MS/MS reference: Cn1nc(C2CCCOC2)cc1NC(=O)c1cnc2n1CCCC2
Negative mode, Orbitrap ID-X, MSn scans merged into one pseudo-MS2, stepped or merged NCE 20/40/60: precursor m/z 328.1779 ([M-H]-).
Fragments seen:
idx | M/Z | relative abundance | label
1 | 40.0191 | 4 | 
2 | 68.0500 | 9 | 
3 | 80.0379 | 4 | C4H4N2-
4 | 104.0380 | 5 | C6H4N2-
5 | 117.0459 | 37 | C7H5N2-
6 | 119.0613 | 64 | C7H7N2-
7 | 121.0768 | 6 | C7H9N2-
8 | 328.1779 | 100 | C17H22N5O2-
